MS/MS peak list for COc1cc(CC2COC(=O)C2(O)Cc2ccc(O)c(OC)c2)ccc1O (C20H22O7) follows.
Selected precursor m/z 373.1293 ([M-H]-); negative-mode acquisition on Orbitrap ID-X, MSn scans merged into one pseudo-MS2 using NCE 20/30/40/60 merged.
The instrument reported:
s, > 30 %: [373.1271,179.0712 [C10H11O3-],164.0478 [C9H8O3-],163.0401 [C9H7O3-],135.0451 [C8H7O2-],109.0295 [C6H5O2-],99.0086 [C4H3O3-]]
m, 5–30 %: [123.0451 [C7H7O2-],122.0372 [C7H6O2-],108.0217 [C6H4O2-],91.0189 [C6H3O-],65.0032 [C4HO-]]
